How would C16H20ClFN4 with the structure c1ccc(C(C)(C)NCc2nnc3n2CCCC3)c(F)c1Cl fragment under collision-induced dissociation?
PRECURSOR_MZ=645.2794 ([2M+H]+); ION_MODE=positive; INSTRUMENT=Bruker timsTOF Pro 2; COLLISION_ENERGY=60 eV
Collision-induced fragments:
above 30% of base peak | 153.1141	124.0878	136.0876	323.1436
5-30% | 171.0378
below 5% | 82.0403
